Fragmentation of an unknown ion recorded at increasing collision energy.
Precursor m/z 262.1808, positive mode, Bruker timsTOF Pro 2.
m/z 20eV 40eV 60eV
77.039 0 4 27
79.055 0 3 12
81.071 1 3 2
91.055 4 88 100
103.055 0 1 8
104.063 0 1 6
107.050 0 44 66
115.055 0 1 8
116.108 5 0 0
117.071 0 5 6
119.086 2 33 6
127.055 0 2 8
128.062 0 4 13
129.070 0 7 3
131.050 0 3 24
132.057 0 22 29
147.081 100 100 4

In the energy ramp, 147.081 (C10H11O+) starts as the base peak and 91.055 (C7H7+) ends as it.
1. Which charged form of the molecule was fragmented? [M+H]+
2. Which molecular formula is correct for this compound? C16H23NO2
3. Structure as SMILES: OC1CCC(NC2CCCOc3ccccc32)CC1
